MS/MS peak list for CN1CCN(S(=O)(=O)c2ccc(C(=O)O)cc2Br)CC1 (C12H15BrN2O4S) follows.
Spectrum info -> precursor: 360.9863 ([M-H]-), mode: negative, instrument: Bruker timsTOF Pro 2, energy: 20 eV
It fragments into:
>30% | 218.912 [C6H4BrO2S-]	360.986 [C12H14BrN2O4S-]
5-30% | 154.950 [C6H4Br-]	316.997 [C11H14BrN2O2S-]
<5% | 78.918 [Br-]	170.945 [C6H4BrO-]
